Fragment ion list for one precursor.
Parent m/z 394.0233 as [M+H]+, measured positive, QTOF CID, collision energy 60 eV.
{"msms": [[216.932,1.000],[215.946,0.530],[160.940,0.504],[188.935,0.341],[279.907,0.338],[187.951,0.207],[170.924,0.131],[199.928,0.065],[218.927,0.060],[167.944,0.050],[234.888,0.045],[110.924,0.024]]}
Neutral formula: C13H17BrFN3O3S. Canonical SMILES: CC1CN(C(=O)c2cc(F)cc(S(N)(=O)=O)c2Br)CC(C)N1.
